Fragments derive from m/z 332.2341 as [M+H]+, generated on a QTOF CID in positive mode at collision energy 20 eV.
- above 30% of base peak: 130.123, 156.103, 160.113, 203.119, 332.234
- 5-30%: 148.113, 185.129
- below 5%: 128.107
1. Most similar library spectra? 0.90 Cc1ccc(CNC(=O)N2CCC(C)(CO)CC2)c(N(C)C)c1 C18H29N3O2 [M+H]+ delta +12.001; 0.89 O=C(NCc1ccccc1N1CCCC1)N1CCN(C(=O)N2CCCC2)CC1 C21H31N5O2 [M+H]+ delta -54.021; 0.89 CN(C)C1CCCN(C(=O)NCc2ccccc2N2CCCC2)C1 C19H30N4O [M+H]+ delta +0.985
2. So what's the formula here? C19H29N3O2
3. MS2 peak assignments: 203.119 C12H15N2O+, 185.129 C9H17N2O2+, 160.113 C11H14N+, 156.103 C8H14NO2+, 148.113 C10H14N+, 130.123 C7H16NO+
4. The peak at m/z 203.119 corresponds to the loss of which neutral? C7H15NO
5. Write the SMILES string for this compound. CCN(CC1CCCO1)C(=O)NCc1ccccc1N1CCCC1
